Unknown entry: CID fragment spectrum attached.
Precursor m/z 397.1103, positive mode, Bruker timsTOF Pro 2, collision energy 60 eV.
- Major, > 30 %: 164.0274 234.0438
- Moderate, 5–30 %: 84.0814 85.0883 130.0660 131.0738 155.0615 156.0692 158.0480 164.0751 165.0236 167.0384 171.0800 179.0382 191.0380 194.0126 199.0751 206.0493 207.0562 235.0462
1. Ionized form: [M+H]+
2. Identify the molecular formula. C17H21ClN4O3S
3. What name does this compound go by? N-[1-(3-chlorophenyl)-5-methyl-1H-pyrazol-3-yl]-3-(methanesulfonylmethyl)pyrrolidine-1-carboxamide
4. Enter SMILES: Cc1cc(NC(=O)N2CCC(CS(C)(=O)=O)C2)nn1-c1cccc(Cl)c1
